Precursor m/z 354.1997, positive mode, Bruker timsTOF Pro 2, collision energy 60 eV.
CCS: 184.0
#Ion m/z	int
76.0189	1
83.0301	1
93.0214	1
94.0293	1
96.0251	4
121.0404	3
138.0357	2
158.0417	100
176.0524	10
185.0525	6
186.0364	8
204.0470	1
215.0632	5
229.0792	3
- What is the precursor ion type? [M+H]+
- What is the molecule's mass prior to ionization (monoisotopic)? 353.1915
- Give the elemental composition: C18H25F2N3O2
- Top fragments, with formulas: 186.0364 C8H6F2NO2+, 185.0525 C8H7F2N2O+, 158.0417 C7H6F2NO+
- Total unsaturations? 7
- Top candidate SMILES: O=C(c1cc(OCC(F)F)ccn1)N1CCCN(C2CCCC2)CC1
